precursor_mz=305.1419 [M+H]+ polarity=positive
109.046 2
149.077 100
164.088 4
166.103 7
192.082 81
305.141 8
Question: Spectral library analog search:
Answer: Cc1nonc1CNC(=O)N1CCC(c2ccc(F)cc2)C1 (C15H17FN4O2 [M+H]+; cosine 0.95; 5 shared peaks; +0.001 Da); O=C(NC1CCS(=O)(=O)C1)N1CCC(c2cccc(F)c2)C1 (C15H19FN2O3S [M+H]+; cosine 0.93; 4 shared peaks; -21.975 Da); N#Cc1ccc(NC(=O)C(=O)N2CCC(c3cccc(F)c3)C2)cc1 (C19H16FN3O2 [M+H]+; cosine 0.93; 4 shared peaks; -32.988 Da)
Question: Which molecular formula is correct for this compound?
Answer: C15H17FN4O2
Question: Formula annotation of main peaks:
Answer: 192.082 C11H11FNO+, 166.103 C10H13FN+, 164.088 C10H11FN+, 149.077 C10H10F+
Question: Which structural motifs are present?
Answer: urea; benzene ring; pyrrolidine; aryl fluoride
Question: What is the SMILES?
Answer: C(NC(=O)N1CCC(c2cccc(F)c2)C1)c1nonc1C
Question: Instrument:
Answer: Bruker timsTOF Pro 2
Question: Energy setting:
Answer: 20 eV
Question: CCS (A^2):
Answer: 173.3
